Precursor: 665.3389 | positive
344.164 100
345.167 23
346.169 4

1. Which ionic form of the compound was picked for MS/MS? [2M+Na]+
2. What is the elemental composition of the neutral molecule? C18H24FNO3
3. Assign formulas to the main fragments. 344.164 C18H24FNNaO3+
4. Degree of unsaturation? 7
5. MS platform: Bruker timsTOF Pro 2
6. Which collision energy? 20 eV
7. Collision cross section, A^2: 254.1
